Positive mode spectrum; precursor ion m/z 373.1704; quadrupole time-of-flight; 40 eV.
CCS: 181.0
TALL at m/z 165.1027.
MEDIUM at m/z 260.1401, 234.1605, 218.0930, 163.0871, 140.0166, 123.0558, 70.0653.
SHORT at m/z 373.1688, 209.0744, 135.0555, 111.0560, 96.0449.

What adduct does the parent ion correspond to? [M+H]+
From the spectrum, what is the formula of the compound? C19H24N4O2S
Formula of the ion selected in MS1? C19H25N4O2S+
Give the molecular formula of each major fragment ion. 260.1401 C14H18N3O2+; 234.1605 C13H20N3O+; 218.0930 C11H12N3O2+; 165.1027 C9H13N2O+; 163.0871 C9H11N2O+; 140.0166 C6H6NOS+; 123.0558 C6H7N2O+; 70.0653 C4H8N+
Class-specific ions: 70.0653 = pyrrolinium (proline/pyrrolidine immonium)
Best-matching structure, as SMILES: Cc1cscc1NC(=O)N1CCC(Oc2cccnc2N2CCCC2)C1
